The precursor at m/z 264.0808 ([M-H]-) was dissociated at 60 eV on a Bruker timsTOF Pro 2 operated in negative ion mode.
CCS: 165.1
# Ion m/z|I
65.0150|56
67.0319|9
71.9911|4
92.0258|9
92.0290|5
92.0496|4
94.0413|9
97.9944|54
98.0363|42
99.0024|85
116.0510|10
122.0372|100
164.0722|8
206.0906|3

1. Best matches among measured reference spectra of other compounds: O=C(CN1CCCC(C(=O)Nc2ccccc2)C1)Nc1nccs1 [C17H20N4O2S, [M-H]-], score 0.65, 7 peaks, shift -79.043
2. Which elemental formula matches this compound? C12H15N3O2S
3. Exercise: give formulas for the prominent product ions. 164.0722 C9H10NO2-; 99.0024 C3H3N2S-; 97.9944 C3H2N2S-; 92.0496 C6H6N-; 65.0150 C3HN2-
4. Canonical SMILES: O=C(CNC(=O)C1CCC2CC21)Nc1nccs1
